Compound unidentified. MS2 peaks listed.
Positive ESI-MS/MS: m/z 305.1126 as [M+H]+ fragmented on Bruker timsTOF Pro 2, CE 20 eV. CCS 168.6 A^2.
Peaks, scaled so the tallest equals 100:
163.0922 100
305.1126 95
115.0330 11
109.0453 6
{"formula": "C16H17FN2OS", "smiles": "Cc1csc(NC(=O)C2(c3ccccc3F)CCCC2)n1"}
